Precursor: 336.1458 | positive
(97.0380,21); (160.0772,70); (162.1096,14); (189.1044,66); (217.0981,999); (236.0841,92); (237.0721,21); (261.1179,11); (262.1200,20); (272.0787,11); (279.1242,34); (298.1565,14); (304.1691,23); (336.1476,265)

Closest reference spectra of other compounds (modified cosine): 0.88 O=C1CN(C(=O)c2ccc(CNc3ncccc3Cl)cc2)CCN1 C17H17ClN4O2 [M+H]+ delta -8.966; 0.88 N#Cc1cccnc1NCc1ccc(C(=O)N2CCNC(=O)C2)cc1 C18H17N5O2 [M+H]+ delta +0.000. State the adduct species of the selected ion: [M+H]+. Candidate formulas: C18H17N5O2 (+0.9 ppm), C11H23F2NO8 (-1.9 ppm), C14H23ClFN3O3 (-8.0 ppm), C12H21F4NO5 (+8.8 ppm); 48 CHNOPSFCl formulas within 10 ppm. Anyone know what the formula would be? C18H17N5O2. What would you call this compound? 2-({[4-(3-oxopiperazine-1-carbonyl)phenyl]methyl}amino)pyridine-4-carbonitrile. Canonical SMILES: N#Cc1ccnc(NCc2ccc(C(=O)N3CCNC(=O)C3)cc2)c1. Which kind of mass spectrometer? Bruker timsTOF Pro 2. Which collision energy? 20 eV. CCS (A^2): 262.0.
